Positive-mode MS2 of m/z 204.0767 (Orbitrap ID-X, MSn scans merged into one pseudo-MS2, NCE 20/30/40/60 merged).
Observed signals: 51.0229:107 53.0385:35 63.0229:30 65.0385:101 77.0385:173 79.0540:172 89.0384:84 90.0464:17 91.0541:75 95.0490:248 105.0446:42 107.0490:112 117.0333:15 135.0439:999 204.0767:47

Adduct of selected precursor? [M+H]+. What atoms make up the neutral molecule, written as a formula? C10H9N3O2. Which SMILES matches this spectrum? c1ccc(C(=O)O)cc1Cn1ccnn1.
